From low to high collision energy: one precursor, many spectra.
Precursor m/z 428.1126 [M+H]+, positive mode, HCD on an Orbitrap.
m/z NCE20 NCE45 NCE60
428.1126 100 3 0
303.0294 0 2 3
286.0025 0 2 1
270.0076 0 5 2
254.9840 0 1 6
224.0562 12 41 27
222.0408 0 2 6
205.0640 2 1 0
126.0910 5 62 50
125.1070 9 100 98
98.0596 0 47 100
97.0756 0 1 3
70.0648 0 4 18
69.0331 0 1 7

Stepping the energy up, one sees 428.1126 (C18H26N3O3S3+) lose its lead to 98.0596 (C5H8NO+).
Question: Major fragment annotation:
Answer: 224.0562 C11H14NS2+, 126.0910 C7H12NO+, 125.1070 C7H13N2+, 98.0596 C5H8NO+, 70.0648 C4H8N+
Question: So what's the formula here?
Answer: C18H25N3O3S3
Question: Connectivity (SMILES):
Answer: CC(C)(C)c1csc(-c2csc(S(=O)(=O)NCCCN3CCCC3=O)c2)n1
